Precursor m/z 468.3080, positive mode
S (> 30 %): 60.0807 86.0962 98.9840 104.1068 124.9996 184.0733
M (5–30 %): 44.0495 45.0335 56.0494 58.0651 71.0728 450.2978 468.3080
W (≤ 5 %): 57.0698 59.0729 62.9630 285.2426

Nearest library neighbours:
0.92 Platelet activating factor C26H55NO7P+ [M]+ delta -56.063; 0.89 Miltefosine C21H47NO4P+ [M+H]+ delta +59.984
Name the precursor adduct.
[M]+
From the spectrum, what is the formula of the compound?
C22H47NO7P+
Any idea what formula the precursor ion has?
C22H47NO7P+
State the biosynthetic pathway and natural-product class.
Fatty acids; Glycerophospholipids
SMILES:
CCCCCCCCCCCCCC(=O)OCC(O)COP(=O)(O)OCC[N+](C)(C)C
What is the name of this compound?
1-Myristoyl-sn-glycero-3-phosphocholine
Organism(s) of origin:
Homo sapiens
Instrument:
Orbitrap ID-X, MSn scans merged into one pseudo-MS2
Collision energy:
merged NCE 20/30/40/60
